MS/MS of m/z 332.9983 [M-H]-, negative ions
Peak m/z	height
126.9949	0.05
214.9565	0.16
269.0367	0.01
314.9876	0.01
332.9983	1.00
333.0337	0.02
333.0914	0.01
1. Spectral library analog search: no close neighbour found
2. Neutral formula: C16H11ClO4S
3. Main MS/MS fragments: 214.9565 C8H4ClO3S-
4. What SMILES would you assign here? O=C(CS(=O)(=O)c1ccc(Cl)cc1)c1cc2ccccc2o1
5. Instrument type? Orbitrap ID-X
6. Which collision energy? 20% (normalized)
